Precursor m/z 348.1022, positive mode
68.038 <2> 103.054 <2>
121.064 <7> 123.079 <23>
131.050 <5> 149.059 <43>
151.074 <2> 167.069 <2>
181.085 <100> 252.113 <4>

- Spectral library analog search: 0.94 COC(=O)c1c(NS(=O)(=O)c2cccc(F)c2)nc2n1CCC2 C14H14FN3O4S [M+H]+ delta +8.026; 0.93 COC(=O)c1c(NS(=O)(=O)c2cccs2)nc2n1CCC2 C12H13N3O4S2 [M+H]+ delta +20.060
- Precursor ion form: [M+H]+
- Neutral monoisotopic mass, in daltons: 347.0940
- Candidate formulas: C11H20F2NO7P (+1.1 ppm), C16H14F5NO2 (+1.3 ppm), C16H17N3O4S (+2.7 ppm), C8H13F4N7O4 (-4.6 ppm), C21H17NO2S (-8.9 ppm); 87 CHNOPSFCl formulas within 10 ppm
- Provide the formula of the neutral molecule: C16H17N3O4S
- What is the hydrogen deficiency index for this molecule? 10
- SMILES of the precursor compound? C=Cc1ccc(S(=O)(=O)Nc2nc3n(c2C(=O)OC)CCC3)cc1
- Instrument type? Bruker timsTOF Pro 2
- Energy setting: 40 eV
- Collision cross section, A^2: 181.2
